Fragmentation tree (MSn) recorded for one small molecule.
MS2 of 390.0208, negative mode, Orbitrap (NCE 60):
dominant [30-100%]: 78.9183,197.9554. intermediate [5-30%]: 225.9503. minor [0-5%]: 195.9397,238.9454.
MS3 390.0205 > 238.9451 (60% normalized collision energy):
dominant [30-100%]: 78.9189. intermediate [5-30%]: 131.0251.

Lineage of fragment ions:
C15H13BrN5O3- -(C7H9N3O)-> C8H4BrN2O2-
In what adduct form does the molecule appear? [M-H]-
Neutral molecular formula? C15H14BrN5O3
Structure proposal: C1(n2cnnc2CNC(=O)c2cc(Br)cc3c2NC(=O)CO3)CC1
Which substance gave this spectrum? 7-bromo-N-[(4-cyclopropyl-4H-1,2,4-triazol-3-yl)methyl]-3-oxo-3,4-dihydro-2H-1,4-benzoxazine-5-carboxamide
